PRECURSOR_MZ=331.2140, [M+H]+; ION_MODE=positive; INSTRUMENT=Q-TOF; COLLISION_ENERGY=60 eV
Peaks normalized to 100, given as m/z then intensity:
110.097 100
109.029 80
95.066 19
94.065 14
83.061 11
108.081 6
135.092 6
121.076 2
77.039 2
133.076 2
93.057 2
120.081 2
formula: C18H26N4O2
smiles: Cc1occc1C(=O)N(C)CC1CCCN(C)C1c1cncn1C
name: N,2-dimethyl-N-{[(2R,3S)-1-methyl-2-(1-methyl-1H-imidazol-5-yl)piperidin-3-yl]methyl}furan-3-carboxamide
